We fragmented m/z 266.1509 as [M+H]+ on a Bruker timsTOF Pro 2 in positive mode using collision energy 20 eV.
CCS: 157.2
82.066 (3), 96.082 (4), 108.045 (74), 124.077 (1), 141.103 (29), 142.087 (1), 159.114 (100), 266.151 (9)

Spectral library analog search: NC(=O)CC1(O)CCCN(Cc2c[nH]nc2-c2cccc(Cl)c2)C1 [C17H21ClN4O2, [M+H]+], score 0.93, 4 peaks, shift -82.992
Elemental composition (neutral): C13H19N3O3
Which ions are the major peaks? 159.114 C7H15N2O2+, 141.103 C7H13N2O+, 108.045 C6H6NO+
What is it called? 2-[3-hydroxy-1-(2-methyl-1H-pyrrole-3-carbonyl)piperidin-3-yl]acetamide
Structure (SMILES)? Cc1[nH]ccc1C(=O)N1CCCC(O)(CC(N)=O)C1
